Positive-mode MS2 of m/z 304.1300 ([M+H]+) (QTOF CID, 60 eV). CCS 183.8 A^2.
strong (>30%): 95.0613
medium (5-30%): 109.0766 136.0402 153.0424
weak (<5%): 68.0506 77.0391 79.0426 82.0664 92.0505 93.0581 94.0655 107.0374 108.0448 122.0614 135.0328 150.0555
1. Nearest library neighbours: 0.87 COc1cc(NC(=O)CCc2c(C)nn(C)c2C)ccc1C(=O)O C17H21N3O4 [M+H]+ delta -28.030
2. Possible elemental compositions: C8H23ClN5O3P (+0.1 ppm), C8H14F5N7 (-1.2 ppm), C15H17N3O4 (+2.7 ppm), C14H22ClNO4 (-3.3 ppm), C9H19F2N3O6 (-4.8 ppm); 36 CHNOPSFCl formulas within 10 ppm
3. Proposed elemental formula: C15H17N3O4
4. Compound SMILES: c1nn(C)cc1CCC(=O)Nc1ccc(C(=O)O)cc1OC
5. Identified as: 3-methoxy-4-[3-(1-methyl-1H-pyrazol-4-yl)propanamido]benzoic acid
